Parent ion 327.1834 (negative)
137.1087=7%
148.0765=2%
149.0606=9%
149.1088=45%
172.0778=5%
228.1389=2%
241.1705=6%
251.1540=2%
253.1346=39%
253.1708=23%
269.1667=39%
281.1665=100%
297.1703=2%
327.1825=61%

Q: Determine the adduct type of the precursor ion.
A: [M-H]-
Q: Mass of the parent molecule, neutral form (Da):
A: 328.1899
Q: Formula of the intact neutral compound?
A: C18H24N4O2
Q: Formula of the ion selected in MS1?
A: C18H23N4O2-
Q: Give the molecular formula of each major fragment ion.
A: 172.0778 C11H10NO-; 149.1088 C9H13N2-
Q: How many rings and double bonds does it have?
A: 9
Q: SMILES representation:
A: C(O)c1cn(C2CCCCC2NC(=O)c2ccc(C)cc2C)nn1
Q: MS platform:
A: Bruker timsTOF Pro 2
Q: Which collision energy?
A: 20 eV
Q: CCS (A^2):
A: 184.0
